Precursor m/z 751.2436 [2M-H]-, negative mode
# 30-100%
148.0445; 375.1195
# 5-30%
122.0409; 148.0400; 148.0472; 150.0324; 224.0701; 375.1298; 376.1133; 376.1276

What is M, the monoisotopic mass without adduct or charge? 376.1257
Which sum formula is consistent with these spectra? C19H21FN2O3S
Proposed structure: c1cc(CNC(=O)c2cccc(S(=O)(=O)N3CCCCC3)c2)ccc1F
Instrument: Bruker timsTOF Pro 2
CE: 60 eV
Collision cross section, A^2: 256.4
